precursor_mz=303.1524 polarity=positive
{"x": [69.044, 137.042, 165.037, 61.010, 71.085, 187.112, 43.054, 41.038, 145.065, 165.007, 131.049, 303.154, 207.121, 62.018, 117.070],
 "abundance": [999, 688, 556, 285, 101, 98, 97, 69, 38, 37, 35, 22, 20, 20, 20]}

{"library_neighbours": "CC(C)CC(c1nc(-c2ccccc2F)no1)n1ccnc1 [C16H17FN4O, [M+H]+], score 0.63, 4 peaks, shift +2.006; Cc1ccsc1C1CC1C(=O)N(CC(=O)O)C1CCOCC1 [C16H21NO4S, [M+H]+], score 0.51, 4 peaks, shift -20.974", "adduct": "[M+H]+", "formula": "C17H22N2OS", "fragments": "187.112 C13H15O+; 165.037 C9H9OS+; 137.042 C8H9S+; 71.085 C5H11+; 69.044 C3H5N2+", "class": "Benzenoids > Phenol ethers", "smiles": "CCCCCOc1ccccc1C(=CSC)n1ccnc1", "name": "Neticonazole", "instrument": "Orbitrap ID-X", "collision_energy": "30% (normalized)"}
